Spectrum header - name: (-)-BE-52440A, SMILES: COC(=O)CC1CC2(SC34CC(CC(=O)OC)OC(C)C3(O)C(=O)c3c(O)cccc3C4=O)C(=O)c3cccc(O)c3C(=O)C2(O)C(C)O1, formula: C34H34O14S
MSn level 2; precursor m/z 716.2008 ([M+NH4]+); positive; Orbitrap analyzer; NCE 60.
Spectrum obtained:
# +++ (30-100%)
213.055, 237.055, 241.050, 227.071, 121.029
# ++ (5-30%)
229.050, 185.060, 255.066, 214.063, 199.039, 209.060, 231.012, 181.065, 189.055, 201.055, 199.076, 245.027, 157.065, 247.042, 111.044
